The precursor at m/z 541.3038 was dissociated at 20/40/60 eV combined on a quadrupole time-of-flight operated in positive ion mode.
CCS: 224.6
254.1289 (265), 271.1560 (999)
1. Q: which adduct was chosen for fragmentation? [2M+H]+
2. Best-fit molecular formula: C15H18N4O
3. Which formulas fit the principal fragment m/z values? 271.1560 C15H19N4O+, 254.1289 C15H16N3O+
4. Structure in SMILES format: NCc1cccc(NC(=O)C2CCc3cncn3C2)c1
